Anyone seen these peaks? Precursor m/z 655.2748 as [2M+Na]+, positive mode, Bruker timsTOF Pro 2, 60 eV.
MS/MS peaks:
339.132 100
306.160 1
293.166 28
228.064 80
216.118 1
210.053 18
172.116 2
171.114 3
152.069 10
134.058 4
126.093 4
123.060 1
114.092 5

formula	C17H20N2O4
smiles	O=C(O)CC1CCCN1C(=O)CN1C(=O)CCc2ccccc21
